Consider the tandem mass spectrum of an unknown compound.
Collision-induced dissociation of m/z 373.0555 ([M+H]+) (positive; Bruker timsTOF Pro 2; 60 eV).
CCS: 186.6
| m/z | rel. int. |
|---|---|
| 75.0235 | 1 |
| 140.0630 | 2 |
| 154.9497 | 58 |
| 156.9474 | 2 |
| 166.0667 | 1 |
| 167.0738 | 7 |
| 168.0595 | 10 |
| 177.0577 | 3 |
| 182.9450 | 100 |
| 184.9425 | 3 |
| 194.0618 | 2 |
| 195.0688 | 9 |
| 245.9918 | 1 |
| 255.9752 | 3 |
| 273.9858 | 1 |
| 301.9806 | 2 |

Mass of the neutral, [M+H]+ basis: 373.0555 - 1.0073 = 372.0482 Da
Allowing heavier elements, C18H17BrN2O2 fits at +2.4 ppm (RDBE 11).
Major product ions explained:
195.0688 C13H9NO+, loss of C5H9BrNO
182.9450 C7H4BrO+, loss of C11H14N2O
167.0738 C12H9N+, loss of C6H9BrNO2
154.9497 C6H4Br+, loss of C12H14N2O2
Cleaved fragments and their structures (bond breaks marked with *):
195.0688 *c1cccc(NC(=O)c2cccc(*)c2)c1
182.9450 *C(=O)c1cccc(Br)c1
154.9497 *c1cccc(Br)c1
The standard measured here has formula C18H17BrN2O2 and structure O=C(Nc1cccc(C(=O)N2CCCC2)c1)c1cccc(Br)c1.
